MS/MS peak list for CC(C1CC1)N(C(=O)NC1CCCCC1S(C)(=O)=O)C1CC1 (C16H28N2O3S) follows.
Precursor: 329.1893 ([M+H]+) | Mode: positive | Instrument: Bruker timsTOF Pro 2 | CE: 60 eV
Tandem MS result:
m/e	relative abundance	label
69.0702	16	C5H9+
77.0391	7	C6H5+
79.0546	35	C6H7+
81.0010	21	CH5O2S+
81.0702	100	C6H9+
98.0965	17	C6H12N+
99.0561	4	C4H7N2O+
126.1284	9	C8H16N+
CCS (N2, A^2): 173.9
